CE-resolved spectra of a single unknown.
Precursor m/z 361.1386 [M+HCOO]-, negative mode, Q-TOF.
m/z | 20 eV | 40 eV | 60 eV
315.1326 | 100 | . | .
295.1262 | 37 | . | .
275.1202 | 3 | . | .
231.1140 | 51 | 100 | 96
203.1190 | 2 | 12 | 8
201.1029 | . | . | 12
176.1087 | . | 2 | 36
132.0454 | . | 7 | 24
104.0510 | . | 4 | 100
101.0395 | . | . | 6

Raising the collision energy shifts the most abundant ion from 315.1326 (C15H18F3N2O2-) to 104.0510 (C7H6N-).
Formula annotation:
C15H19F3N2O2
Best-matching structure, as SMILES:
CCC(C)NC(=O)c1cccc(CNC(=O)CC(F)(F)F)c1
